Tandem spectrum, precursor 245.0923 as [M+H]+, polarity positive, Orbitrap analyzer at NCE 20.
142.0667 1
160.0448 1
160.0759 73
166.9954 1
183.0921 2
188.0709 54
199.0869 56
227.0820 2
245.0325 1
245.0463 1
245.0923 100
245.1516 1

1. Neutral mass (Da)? 244.0848
2. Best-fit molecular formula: C13H12N2O3
3. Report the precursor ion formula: C13H13N2O3+
4. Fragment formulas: 199.0869 C12H11N2O+
5. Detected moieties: carboxylic acid; amide; benzene ring; pyridine
6. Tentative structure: C(=O)(O)CNC(=O)c1cc(C)c2ccccc2n1
